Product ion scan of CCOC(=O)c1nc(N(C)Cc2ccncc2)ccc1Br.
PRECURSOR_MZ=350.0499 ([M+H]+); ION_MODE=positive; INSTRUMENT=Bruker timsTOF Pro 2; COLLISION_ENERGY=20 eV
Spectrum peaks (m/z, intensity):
s (over 30%): 276.013 [C12H11BrN3+] 304.008 [C13H11BrN3O+] 350.050 [C15H17BrN3O2+]. m (5 to 30%): 197.095.
CCS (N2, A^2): 170.5
